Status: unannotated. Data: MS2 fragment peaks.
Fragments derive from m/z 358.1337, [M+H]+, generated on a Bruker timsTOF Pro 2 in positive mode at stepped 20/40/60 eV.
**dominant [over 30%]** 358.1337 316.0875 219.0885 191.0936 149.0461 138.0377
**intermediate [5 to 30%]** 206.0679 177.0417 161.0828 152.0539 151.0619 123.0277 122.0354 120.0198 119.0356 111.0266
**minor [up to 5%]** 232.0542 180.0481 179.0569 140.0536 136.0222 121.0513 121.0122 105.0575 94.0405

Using [M+H]+, the arithmetic 358.1337 - 1.0073 gives 357.1264 Da for M.
77 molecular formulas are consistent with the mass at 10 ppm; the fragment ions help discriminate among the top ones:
C17H19N5O2S +1.3 ppm, 97%
C14H23ClF3N3S +3.1 ppm, 83%
C12H20ClN9S +3.7 ppm, 97%
C14H17F2N5O4 +4.4 ppm, 90%
No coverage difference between C17H19N5O2S and C12H20ClN9S was observed; formula = C17H19N5O2S (+1.3 ppm, RDBE 11).
Fragment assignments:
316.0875 C14H14N5O2S+, loss of propene (C3H6)
219.0885 C10H11N4O2+, loss of C7H9NS
191.0936 C9H11N4O+, loss of C8H9NOS
177.0417 C7H5N4O2+, loss of C10H15NS
149.0461 C6H5N4O+, loss of C11H15NOS
138.0377 C7H8NS+, loss of C10H12N4O2
120.0198 C5H2N3O+, loss of C12H18N2OS
Interpreted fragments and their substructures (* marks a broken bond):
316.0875 *n1ncc2c(=O)n(CC(=O)N3CCc4sccc4C3)cnc21
219.0885 *C(=O)Cn1cnc2c(cnn2C(C)C)c1=O
191.0936 *Cn1cnc2c(cnn2C(C)C)c1=O
177.0417 *C(=O)Cn1cnc2c(cnn2*)c1=O
Pretty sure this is CC(C)n1ncc2c(=O)n(CC(=O)N3CCc4sccc4C3)cnc21 - formula checks out as C17H19N5O2S.
